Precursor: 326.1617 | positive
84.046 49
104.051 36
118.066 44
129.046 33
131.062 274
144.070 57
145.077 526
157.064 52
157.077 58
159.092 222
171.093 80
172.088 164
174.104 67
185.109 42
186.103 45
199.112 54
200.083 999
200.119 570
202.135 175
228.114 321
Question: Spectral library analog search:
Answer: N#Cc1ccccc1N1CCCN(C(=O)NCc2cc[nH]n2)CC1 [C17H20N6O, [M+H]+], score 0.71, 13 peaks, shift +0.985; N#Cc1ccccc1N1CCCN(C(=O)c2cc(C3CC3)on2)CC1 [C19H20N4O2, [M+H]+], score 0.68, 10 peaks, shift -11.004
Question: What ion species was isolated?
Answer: [M+H]+
Question: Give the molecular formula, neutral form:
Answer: C17H19N5O2
Question: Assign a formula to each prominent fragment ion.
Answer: 200.119 C12H14N3+; 200.083 C11H10N3O+; 145.077 C9H9N2+
Question: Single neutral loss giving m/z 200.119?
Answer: C5H6N2O2
Question: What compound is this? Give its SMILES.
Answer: N#Cc1ccccc1N1CCCN(C(=O)NCc2ccon2)CC1
Question: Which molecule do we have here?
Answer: 4-(2-cyanophenyl)-N-[(1,2-oxazol-3-yl)methyl]-1,4-diazepane-1-carboxamide
Question: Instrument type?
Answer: Bruker timsTOF Pro 2
Question: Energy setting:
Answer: 40 eV
Question: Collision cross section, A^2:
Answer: 170.9
